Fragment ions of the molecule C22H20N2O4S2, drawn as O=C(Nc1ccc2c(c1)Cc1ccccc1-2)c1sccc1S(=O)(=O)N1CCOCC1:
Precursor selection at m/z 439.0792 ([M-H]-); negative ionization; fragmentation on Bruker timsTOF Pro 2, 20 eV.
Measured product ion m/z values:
mz,intensity,formula
439.0799,95,C22H19N2O4S2-
232.0106,999,C8H10NO3S2-
206.0610,172,C14H8NO-
187.9845,429,C6H6NO2S2-
168.0487,59,
162.9535,150,
146.9577,133,C4H3O2S2-
82.9965,39,C4H3S-
CCS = 205.3
